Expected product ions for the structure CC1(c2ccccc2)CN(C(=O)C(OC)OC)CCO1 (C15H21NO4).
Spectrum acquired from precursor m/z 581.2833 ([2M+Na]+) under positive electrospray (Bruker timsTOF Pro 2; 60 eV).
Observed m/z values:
302.135 100
152.084 70
169.106 13
